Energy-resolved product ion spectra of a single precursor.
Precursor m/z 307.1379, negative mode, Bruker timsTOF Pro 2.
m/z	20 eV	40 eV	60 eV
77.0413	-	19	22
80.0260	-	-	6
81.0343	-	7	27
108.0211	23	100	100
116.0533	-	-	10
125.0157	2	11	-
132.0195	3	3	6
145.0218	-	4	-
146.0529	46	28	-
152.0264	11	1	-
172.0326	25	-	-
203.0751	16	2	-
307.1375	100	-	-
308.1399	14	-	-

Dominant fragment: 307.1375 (C15H17F2N4O-) at low energy, 108.0211 (C4H2N3O-) at high energy.
{"adduct": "[M-H]-", "formula": "C15H18F2N4O", "smiles": "CC(c1ccccc1)N(C)C(=O)Nc1cnn(CC(F)F)c1"}
